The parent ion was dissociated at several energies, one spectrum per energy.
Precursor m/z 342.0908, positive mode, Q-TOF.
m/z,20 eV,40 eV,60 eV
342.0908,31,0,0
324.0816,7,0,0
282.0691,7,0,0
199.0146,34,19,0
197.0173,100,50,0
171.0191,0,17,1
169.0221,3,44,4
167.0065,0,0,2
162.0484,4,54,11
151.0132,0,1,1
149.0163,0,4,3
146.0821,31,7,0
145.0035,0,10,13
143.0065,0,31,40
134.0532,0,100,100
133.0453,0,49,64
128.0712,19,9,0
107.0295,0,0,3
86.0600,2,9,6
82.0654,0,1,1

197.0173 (C10H7ClFO+) rules the low-energy spectrum, and 134.0532 (C9H7F+) rules the high-energy one.
Which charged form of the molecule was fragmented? [M+H]+
Fragment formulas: 197.0173 C10H7ClFO+, 169.0221 C9H7ClF+, 146.0821 C6H12NO3+, 143.0065 C7H5ClF+, 134.0532 C9H7F+, 133.0453 C9H6F+, 128.0712 C6H10NO2+
Formula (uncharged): C16H17ClFNO4
Give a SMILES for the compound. O=C(O)CC1CN(C(=O)C2CC2c2c(F)cccc2Cl)CCO1
